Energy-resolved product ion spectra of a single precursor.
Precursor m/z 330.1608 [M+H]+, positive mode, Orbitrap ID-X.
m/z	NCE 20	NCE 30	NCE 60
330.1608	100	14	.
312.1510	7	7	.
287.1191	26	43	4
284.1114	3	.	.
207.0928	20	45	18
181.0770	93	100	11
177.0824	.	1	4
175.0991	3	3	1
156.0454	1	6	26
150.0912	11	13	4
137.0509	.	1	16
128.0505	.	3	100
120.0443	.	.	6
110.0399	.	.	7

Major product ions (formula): 287.1191 C16H16FN2O2+, 207.0928 C11H12FN2O+, 181.0770 C9H10FN2O+, 150.0912 C9H12NO+, 137.0509 C7H6FN2+
Predicted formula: C18H20FN3O2
Output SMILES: COc1ccccc1N1CCN(C(=O)c2ccc(F)c(C)n2)CC1
